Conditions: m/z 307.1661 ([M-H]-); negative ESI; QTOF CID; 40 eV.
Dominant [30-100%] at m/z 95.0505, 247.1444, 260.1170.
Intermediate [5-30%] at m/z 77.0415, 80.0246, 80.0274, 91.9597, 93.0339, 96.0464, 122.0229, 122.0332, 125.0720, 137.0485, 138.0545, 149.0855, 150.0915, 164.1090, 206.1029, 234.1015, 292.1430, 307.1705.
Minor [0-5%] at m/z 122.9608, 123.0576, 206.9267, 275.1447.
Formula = C16H24N2O4
Smiles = CCc1occc1C(=O)NC1CCN(C(=O)CCOC)CC1
